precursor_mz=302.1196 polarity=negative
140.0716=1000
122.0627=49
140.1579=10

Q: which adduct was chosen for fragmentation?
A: [M-H]-
Q: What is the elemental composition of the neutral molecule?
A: C17H18FNO3
Q: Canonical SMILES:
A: O=C(O)C1CC2CCC1N2C(=O)C1CCc2cc(F)ccc21
Q: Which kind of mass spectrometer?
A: Bruker timsTOF Pro 2
Q: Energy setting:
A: 40 eV
Q: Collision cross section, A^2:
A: 181.2
